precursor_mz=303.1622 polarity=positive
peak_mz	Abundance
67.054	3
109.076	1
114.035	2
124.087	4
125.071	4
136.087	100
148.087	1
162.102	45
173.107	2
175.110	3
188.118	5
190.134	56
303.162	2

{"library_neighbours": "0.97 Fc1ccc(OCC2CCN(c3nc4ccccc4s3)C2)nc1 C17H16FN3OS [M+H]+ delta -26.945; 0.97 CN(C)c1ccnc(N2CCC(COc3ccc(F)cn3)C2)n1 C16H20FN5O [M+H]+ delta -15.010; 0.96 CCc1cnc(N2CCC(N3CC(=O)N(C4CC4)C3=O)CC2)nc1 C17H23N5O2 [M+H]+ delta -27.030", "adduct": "[M+H]+", "neutral_mass": "302.1543", "formula": "C16H19FN4O", "fragments": "190.134 C11H16N3+, 188.118 C11H14N3+, 162.102 C9H12N3+, 136.087 C7H10N3+, 124.087 C6H10N3+", "smiles": "Cc1cc(C)nc(N2CCC(COc3ccc(F)cn3)C2)n1", "instrument": "Orbitrap ID-X", "collision_energy": "45% (normalized)"}
